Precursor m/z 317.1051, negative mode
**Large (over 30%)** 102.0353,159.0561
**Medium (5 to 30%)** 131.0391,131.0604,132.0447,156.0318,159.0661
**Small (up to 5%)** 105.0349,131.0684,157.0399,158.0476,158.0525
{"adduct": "[M-H]-", "formula": "C18H14N4O2", "smiles": "Cc1ccc(C#N)cc1NC(=O)Cc1n[nH]c(=O)c2ccccc12", "instrument": "Bruker timsTOF Pro 2", "collision_energy": "60 eV", "ccs": "175.1"}
